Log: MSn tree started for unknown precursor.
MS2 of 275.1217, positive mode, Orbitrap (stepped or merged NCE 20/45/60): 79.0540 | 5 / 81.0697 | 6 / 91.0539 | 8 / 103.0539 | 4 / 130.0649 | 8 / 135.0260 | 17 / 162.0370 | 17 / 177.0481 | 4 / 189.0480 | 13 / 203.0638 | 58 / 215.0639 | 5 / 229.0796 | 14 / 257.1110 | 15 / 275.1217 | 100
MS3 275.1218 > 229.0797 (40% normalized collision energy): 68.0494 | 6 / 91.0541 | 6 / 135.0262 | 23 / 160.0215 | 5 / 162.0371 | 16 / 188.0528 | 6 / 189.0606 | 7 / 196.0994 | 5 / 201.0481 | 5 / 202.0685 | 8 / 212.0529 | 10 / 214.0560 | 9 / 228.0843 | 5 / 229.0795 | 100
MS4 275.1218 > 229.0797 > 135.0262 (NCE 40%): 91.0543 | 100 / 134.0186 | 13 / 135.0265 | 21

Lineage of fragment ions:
C15H19N2OS+ -(C2H6O)-> C13H13N2S+
Adduct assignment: [M+H]+. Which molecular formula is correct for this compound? C15H18N2OS. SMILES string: OC1CCCN(c2ncc(-c3ccccc3)s2)CC1. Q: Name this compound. 1-(5-Phenyl-1,3-thiazol-2-yl)azepan-4-ol.
